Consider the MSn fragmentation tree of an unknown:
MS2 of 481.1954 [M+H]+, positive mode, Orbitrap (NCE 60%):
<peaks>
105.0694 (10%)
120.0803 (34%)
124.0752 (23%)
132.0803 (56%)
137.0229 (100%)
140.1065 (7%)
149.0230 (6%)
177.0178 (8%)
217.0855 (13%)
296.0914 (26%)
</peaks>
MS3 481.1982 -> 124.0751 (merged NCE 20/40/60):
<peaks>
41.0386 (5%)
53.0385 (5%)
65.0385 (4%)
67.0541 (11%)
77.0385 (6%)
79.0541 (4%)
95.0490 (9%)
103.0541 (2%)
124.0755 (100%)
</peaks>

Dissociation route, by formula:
C26H29N2O7+ -(C19H19NO6)-> C7H10NO+
1. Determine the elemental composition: C26H28N2O7
2. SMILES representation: O=C1CC2(CCN(C(C)=O)CC2)Oc2cc(OCC(=O)NC(Cc3ccccc3)C(=O)O)ccc21
